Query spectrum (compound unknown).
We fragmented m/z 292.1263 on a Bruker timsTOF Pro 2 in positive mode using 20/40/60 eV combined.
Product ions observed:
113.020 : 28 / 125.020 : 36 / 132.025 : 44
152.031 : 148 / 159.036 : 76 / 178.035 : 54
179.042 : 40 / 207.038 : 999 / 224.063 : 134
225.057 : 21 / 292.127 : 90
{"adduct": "[M+H]+", "formula": "C15H15F2N3O", "smiles": "O=C(NC1CCCC1)c1ccn(-c2ccc(F)cc2F)n1"}
